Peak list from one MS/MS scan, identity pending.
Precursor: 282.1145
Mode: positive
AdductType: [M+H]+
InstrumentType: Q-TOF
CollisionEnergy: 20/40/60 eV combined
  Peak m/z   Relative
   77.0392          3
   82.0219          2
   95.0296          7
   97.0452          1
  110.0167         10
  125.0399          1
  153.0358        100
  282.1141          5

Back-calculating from [M+H]+, 282.1145 - 1.0073 yields a neutral mass of 281.1072 Da.
25 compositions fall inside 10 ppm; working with C14H16FNO4 (+3.2 ppm; RDBE 7).
My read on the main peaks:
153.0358 C8H6FO2+, loss of C6H11NO2
110.0167 C6H3FO+, loss of C8H14NO3
95.0296 C6H4F+, loss of C8H13NO4
Parts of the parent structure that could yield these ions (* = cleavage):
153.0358 *C(=O)c1ccc(OC)cc1F
110.0167 *Oc1ccc(*)c(F)c1
95.0296 *c1ccc(*)c(F)c1
All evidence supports C14H16FNO4 with the connectivity COc1ccc(C(=O)N(CC(=O)O)CC2CC2)c(F)c1.
